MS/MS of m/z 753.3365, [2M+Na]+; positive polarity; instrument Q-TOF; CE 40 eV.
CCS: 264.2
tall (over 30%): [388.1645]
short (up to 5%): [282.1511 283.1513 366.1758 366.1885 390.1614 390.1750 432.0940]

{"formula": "C21H23N3O3", "smiles": "COc1cc2c(cc1OC)C(c1ccccc1)N(Cc1nnc(C)o1)CC2"}
